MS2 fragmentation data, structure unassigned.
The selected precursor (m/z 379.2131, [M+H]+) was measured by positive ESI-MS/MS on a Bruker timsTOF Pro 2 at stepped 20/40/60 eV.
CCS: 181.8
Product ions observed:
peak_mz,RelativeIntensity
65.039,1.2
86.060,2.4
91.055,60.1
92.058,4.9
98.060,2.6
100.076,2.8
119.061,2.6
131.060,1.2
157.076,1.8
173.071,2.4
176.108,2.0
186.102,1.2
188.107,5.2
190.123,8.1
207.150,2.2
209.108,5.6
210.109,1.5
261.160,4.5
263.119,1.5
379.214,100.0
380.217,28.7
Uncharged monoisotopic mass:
378.2056
Annotated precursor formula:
C22H27N4O2+
For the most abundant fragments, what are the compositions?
261.160 C15H21N2O2+, 209.108 C14H13N2+, 190.123 C12H16NO+, 188.107 C12H14NO+, 91.055 C7H7+
Determine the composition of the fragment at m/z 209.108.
C14H13N2+
Product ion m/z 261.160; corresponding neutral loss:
C7H6N2
Peaks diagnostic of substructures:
100.076 = methylene-morpholinium; 91.055 = benzyl/tropylium
Which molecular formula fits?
C22H26N4O2
double_bond_equivalents:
12
Functional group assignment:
amide, tertiary amine, benzene ring, morpholine, imidazole
Structure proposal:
O=C(CCn1cnc2ccccc21)NCC1CN(Cc2ccccc2)CCO1
